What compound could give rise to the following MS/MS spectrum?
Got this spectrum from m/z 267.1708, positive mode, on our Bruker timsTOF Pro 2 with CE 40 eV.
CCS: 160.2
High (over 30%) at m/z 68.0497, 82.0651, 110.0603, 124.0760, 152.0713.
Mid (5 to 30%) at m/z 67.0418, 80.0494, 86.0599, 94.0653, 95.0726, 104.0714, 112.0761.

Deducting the [M+H]+ adduct from the precursor gives 267.1708 - 1.0073 = 266.1635 Da.
We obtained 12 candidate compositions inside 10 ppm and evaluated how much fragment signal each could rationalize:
C14H22N2O3 +1.8 ppm, 100%
C12H19FN6 -7.5 ppm, 87%
C7H19FN8O2 +7.6 ppm, 59%
Since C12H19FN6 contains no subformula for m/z 152.0713, and C14H22N2O3 yields C8H10NO2+, the latter is preferred.
Note: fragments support C14H22N2O3 best. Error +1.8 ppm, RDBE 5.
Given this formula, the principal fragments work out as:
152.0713 C8H10NO2+, loss of C6H13NO
124.0760 C7H10NO+, loss of C7H13NO2
110.0603 C6H8NO+, loss of C8H15NO2
82.0651 C5H8N+, loss of C9H15NO3
68.0497 C4H6N+, loss of C10H17NO3
Portions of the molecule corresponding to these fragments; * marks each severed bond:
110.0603 *Cc1c(C)noc1C
On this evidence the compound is 2-(cyclopropylmethoxy)-N-[(3,5-dimethyl-1,2-oxazol-4-yl)methyl]-N-methylpropanamide (C14H22N2O3), SMILES Cc1noc(C)c1CN(C)C(=O)C(C)OCC1CC1.
